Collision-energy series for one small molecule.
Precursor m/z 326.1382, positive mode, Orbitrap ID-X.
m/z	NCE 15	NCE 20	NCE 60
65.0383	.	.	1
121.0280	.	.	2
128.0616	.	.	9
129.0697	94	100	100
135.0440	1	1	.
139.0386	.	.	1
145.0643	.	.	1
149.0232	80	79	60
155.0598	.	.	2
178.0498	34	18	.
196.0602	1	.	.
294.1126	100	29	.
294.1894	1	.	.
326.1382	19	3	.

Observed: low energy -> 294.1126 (C18H16NO3+) base peak; high energy -> 129.0697 (C10H9+) base peak.
Adduct	[M+H]+
Fragments	294.1126 C18H16NO3+; 178.0498 C9H8NO3+; 149.0232 C8H5O3+; 129.0697 C10H9+
Formula	C19H19NO4
Smiles	C1c2ccccc2CC1(CNC(=O)c1ccc2c(c1)OCO2)OC
